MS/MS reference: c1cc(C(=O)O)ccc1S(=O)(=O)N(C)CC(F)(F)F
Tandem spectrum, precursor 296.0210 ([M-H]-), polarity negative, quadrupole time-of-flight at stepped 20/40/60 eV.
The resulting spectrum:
252.032:100[C9H9F3NO2S-] 139.994:34[C6H4O2S-] 176.000:32[C3H5F3NO2S-] 296.022:17[C10H9F3NO4S-] 76.032:14[C6H4-] 64.971:9[HO2S-] 63.963:2[O2S-] 68.996:2[CF3-]
